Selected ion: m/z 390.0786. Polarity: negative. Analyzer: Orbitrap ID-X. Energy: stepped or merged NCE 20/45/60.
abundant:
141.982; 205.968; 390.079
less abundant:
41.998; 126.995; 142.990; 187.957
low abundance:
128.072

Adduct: [M-H]-
Neutral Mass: 391.0856
Formula: C16H22ClNO6S
Smiles: COCC(C)Oc1ccc(Cl)cc1S(=O)(=O)NC(=O)C1CCCOC1
